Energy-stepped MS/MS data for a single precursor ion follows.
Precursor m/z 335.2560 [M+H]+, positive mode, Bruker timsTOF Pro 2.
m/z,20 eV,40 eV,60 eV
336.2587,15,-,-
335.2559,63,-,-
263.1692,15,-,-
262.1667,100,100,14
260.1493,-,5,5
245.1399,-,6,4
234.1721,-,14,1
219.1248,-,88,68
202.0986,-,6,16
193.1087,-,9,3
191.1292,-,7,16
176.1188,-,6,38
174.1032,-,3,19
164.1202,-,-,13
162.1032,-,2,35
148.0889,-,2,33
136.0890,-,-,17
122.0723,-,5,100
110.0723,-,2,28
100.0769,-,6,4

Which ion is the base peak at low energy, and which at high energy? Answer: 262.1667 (C13H20N5O+) and 122.0723 (C6H8N3+), respectively.
formula: C17H30N6O
smiles: CCN(CC)C(=O)N1CCCC(c2cc(N3CCNCC3)[nH]n2)C1
